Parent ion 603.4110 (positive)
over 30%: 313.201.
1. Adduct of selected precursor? [2M+Na]+
2. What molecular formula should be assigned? C16H26N4O
3. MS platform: Bruker timsTOF Pro 2
4. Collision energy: stepped 20/40/60 eV
5. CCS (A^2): 246.0
